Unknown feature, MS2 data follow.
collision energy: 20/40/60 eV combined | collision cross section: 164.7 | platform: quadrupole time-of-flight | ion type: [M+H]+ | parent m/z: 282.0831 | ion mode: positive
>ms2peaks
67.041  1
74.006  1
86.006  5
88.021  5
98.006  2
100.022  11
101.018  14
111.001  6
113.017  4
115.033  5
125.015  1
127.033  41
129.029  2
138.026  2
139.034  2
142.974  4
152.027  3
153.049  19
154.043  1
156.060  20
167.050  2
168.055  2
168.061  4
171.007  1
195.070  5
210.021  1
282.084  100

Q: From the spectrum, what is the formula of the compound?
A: C11H15N5S2
Q: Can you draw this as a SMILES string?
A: n1c(CC)nsc1N1CCN(c2nccs2)CC1
